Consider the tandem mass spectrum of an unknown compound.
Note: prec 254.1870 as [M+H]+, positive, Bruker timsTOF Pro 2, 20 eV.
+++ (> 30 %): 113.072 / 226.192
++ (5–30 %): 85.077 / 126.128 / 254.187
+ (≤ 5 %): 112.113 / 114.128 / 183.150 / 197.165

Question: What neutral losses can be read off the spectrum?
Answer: CO (carbon monoxide) to 226.192
Question: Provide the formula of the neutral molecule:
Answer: C13H23N3O2
Question: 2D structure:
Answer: C1CC(CC)CCN1C(=O)CN1CCNC(=O)C1
Question: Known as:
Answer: 4-[2-(4-ethylpiperidin-1-yl)-2-oxoethyl]piperazin-2-one
